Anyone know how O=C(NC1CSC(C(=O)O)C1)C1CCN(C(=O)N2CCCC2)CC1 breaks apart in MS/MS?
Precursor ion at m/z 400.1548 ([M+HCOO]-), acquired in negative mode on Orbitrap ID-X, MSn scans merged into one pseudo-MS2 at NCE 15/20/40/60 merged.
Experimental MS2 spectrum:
354.149;100 [C16H24N3O4S-]
310.159;52 [C15H24N3O2S-]
58.996;29 [C2H3S-]
41.998;15 [CNO-]
196.080;7 [C10H14NOS-]
113.072;4 [C5H9N2O-]
181.135;4 [C10H17N2O-]
110.061;4 [C6H8NO-]
74.007;3 [C2H4NS-]
282.128;2 [C13H20N3O2S-]
